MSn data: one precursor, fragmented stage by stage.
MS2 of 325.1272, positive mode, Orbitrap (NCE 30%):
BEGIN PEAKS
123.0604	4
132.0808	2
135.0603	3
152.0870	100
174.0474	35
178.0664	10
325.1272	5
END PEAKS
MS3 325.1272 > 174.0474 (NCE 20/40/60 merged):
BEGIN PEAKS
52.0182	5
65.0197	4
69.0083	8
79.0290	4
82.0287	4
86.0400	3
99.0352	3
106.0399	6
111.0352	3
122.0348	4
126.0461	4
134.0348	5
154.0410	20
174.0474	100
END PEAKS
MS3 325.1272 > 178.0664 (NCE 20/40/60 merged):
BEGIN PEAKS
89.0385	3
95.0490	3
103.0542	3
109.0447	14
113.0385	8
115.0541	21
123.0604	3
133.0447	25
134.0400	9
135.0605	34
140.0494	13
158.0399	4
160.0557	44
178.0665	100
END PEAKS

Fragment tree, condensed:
C15H16F3N4O+ -(C9H10FN)-> C6H6F2N3O+
C15H16F3N4O+ -(C5H7F2N3)-> C10H9FNO+
1. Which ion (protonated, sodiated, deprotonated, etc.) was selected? [M+H]+
2. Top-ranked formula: C15H15F3N4O
3. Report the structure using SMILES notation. N1(C(=O)Nc2ccn(CC(F)F)n2)CCc2cc(F)ccc2C1
